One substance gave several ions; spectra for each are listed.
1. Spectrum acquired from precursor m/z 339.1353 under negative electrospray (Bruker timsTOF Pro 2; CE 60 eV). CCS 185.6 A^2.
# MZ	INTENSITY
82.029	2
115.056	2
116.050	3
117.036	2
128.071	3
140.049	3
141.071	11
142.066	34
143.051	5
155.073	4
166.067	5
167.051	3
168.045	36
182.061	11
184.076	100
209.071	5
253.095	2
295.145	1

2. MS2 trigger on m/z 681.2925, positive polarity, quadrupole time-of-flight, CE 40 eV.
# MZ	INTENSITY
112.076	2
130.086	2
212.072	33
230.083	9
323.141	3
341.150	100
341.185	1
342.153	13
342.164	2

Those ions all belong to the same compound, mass 340.1426 from 339.1353 as [M-H]-, 340.1426 from 681.2925 as [2M+H]+.
- Formula: C19H20N2O4
- What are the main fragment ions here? from the [2M+H]+ precursor, 341.150 C19H21N2O4+; 230.083 C13H12NO3+; 212.072 C13H10NO2+
- Which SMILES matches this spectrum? Cc1[nH]c(=O)c(C(=O)N2CCCC(C(=O)O)C2)cc1-c1ccccc1
- Name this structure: 1-(6-methyl-2-oxo-5-phenyl-1,2-dihydropyridine-3-carbonyl)piperidine-3-carboxylic acid
